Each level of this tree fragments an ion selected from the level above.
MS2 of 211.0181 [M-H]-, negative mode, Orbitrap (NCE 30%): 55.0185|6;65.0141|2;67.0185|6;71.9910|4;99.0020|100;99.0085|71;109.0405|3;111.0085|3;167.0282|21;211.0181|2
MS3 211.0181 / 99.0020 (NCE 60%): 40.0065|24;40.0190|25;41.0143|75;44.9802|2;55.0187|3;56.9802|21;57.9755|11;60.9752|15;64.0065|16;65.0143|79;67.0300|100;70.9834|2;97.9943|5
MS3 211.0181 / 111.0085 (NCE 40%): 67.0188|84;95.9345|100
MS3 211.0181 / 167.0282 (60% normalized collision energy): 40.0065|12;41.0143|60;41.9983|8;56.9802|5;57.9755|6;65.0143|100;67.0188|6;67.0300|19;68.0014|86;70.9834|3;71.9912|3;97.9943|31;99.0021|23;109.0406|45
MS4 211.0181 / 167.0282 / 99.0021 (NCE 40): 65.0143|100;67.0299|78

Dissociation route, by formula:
C8H7N2O3S-, minus C5H4O3 gives C3H3N2S-
C8H7N2O3S-, minus C3H4N2S gives C5H3O3-
C8H7N2O3S-, minus CO2 gives C7H7N2OS-, minus C4H4O gives C3H3N2S-
- Candidate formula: C8H8N2O3S
- Inferred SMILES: C(=O)(O)C1CC(=O)N(c2nccs2)C1
